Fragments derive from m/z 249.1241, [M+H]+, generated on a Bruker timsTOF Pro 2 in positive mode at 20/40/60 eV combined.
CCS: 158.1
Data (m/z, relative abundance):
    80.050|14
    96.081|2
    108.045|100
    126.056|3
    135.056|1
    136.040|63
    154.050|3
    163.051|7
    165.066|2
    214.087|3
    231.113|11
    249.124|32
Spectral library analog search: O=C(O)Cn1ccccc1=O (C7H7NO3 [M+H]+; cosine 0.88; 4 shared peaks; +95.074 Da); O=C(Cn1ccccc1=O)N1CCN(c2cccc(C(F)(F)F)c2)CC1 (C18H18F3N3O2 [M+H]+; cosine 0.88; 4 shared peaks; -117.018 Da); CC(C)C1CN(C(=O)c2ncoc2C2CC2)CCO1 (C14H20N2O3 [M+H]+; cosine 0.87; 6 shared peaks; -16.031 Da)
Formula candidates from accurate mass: C13H16N2O3 (+2.9 ppm), C11H18F2N2S (+3.8 ppm), C12H21ClO3 (-4.4 ppm), C7H17N6O2P (+7.1 ppm); 10 CHNOPSFCl formulas within 10 ppm
Write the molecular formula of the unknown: C13H16N2O3
Major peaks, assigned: 136.040 C7H6NO2+; 108.045 C6H6NO+; 80.050 C5H6N+
Which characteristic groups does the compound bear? amide, alcohol, pyridine
Which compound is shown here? 6-(3-cyclopropyl-3-hydroxyazetidine-1-carbonyl)-4-methylpyridin-2-ol
Any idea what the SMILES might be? Oc1cc(C)cc(C(=O)N2CC(O)(C3CC3)C2)n1
